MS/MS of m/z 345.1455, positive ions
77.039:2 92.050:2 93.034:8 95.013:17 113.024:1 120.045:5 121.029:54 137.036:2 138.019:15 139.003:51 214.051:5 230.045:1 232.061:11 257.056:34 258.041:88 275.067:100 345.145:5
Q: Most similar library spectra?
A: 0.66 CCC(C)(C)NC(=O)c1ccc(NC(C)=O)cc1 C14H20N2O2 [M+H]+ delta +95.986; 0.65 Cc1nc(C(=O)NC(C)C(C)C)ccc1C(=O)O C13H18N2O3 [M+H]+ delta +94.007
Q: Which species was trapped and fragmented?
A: [M+H]+
Q: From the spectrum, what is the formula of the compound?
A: C18H20N2O5
Q: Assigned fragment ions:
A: 275.067 C13H11N2O5+; 258.041 C13H8NO5+; 139.003 C6H3O4+
Q: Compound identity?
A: 5-({4-[(2-methylbutan-2-yl)carbamoyl]phenyl}carbamoyl)furan-2-carboxylic acid
Q: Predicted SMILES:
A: CCC(C)(C)NC(=O)c1ccc(NC(=O)c2ccc(C(=O)O)o2)cc1
Q: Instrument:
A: Bruker timsTOF Pro 2
Q: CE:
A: stepped 20/40/60 eV
Q: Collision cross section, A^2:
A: 193.8
